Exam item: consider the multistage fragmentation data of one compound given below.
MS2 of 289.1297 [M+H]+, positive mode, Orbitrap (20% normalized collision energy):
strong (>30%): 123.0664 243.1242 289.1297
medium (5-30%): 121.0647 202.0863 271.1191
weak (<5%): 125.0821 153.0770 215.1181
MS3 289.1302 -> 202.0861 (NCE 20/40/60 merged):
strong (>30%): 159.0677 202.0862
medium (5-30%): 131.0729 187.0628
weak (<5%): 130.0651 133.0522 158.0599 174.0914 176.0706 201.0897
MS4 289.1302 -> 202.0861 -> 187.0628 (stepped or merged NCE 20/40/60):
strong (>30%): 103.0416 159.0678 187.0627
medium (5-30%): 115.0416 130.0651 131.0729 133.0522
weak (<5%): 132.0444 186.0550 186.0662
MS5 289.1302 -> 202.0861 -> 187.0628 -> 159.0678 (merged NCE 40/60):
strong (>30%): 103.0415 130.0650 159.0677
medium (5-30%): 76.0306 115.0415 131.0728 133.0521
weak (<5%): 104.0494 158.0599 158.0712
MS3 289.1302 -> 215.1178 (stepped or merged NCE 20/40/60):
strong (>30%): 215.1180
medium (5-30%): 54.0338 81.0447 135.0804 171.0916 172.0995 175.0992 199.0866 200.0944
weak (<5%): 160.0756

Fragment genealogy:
C14H17N4O3+ -(C2H5N3O)-> C12H12NO2+ -(CH3)-> C11H9NO2+ -(CO)-> C10H9NO+
Elemental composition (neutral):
C14H16N4O3
Elucidated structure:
COc1cccc(C(O)C(=O)N2CCn3cnnc3C2)c1
